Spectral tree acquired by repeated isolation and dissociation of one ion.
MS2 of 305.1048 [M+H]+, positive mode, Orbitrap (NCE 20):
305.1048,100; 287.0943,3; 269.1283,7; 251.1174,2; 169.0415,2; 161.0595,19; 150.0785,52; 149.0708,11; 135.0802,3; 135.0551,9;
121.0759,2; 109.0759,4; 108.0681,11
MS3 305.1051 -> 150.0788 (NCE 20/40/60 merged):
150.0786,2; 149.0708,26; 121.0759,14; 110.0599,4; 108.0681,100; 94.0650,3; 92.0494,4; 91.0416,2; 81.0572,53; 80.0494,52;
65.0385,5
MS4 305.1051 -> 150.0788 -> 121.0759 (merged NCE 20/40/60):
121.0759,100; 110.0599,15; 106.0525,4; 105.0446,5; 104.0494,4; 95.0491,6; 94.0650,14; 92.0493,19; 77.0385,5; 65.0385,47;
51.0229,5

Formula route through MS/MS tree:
C16H18ClN2O2+ -(C8H8ClO)-> C8H10N2O+ -(CHO)-> C7H9N2+
Q: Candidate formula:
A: C16H17ClN2O2
Q: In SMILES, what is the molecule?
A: Cc1cc(C)c(OCC(=O)Nc2cccc(C)n2)c(Cl)c1
